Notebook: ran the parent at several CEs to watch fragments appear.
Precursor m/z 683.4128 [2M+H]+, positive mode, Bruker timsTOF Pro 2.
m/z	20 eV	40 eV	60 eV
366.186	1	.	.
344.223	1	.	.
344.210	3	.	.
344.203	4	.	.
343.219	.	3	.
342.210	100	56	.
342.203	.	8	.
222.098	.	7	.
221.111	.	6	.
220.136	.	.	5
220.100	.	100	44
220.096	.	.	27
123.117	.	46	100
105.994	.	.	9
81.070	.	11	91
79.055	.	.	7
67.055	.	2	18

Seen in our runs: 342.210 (C18H32NO3S+) tops the low-energy scan, 123.117 (C9H15+) tops the high-energy scan.
Which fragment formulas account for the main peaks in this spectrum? 342.210 C18H32NO3S+, 220.100 C9H18NO3S+, 123.117 C9H15+, 81.070 C6H9+, 67.055 C5H7+. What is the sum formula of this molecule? C18H31NO3S. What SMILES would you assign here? CC(NC(=O)CS(=O)(=O)CC1CCCCC1)C1CC2CCC1C2.
